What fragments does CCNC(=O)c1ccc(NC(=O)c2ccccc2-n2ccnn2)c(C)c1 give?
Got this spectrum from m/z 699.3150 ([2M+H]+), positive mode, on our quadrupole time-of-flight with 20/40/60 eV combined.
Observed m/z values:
| M/Z | height |
| --- | --- |
| 94.065 | 4 |
| 116.050 | 21 |
| 118.065 | 2 |
| 119.086 | 3 |
| 134.060 | 4 |
| 135.045 | 2 |
| 143.060 | 9 |
| 144.045 | 46 |
| 172.051 | 42 |
| 251.118 | 6 |
| 277.098 | 6 |
| 305.104 | 54 |
| 322.155 | 25 |
| 350.162 | 100 |
Ion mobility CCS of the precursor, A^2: 253.9
